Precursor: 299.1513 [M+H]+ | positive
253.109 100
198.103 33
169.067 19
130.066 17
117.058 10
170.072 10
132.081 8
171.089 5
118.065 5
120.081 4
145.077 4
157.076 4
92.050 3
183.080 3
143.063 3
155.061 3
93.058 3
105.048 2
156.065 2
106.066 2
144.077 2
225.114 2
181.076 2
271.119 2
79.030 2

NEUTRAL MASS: 298.1430
CANDIDATE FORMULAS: C16H18N4O2 (+3.5 ppm), C12H23FO7 (+4.2 ppm), C8H23ClN8S (-4.9 ppm), C13H22ClF3N2 (+5.6 ppm); 29 CHNOPSFCl formulas within 10 ppm
FORMULA: C16H18N4O2
FRAGMENTS: 253.109 C14H13N4O+, 132.081 C9H10N+, 130.066 C9H8N+, 118.065 C8H8N+, 117.058 C8H7N+
NEUTRAL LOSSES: C2H6O (ethanol) to 253.109
SMILES: CCOC(=O)c1cnc(N2CCC(c3ccncc3)C2)cn1
INSTRUMENT: Bruker timsTOF Pro 2
COLLISION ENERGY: 20/40/60 eV combined
CCS: 177.1
